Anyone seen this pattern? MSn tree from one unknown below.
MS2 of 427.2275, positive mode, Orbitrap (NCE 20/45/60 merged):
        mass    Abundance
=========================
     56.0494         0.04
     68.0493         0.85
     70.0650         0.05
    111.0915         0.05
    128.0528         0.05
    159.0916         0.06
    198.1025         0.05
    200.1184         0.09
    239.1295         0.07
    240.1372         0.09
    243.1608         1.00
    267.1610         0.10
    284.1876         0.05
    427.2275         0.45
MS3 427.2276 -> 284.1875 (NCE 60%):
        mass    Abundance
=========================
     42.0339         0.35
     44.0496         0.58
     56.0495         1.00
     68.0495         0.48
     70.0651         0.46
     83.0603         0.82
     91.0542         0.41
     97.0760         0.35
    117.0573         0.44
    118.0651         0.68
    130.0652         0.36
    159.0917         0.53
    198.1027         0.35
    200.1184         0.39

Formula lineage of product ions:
C22H31N6OS+ -(C6H9NOS)-> C16H22N5+
Which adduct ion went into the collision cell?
[M+H]+
What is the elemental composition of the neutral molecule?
C22H30N6OS
Which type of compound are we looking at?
Amino acids, peptides, and analogues
Candidate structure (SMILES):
n1(-c2ccccc2)nc(C)cc1N1CCN(C2CNC(C(=O)N3CCSC3)C2)CC1
Known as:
Teneligliptin
